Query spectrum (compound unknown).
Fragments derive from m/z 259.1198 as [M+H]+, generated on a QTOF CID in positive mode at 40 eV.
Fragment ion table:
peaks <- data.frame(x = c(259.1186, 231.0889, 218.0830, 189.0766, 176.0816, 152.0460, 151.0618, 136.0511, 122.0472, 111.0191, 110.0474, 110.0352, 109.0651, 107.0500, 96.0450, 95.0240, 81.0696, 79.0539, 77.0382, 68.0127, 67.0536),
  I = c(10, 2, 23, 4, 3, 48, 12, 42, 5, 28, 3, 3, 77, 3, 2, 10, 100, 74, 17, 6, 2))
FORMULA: C13H14N4O2
SMILES: COc1cc(-c2noc(C3C4CCCC43)n2)ncn1
